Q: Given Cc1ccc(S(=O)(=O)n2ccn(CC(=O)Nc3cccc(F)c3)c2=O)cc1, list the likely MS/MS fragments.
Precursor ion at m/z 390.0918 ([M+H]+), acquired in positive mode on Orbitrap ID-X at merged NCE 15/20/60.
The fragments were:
strong (>30%): 91.0539 109.0645 119.0601 251.0483 279.0434
medium (5-30%): 65.0382 69.0444 97.0393 139.0210 155.0160 390.0914
weak (<5%): 218.0722
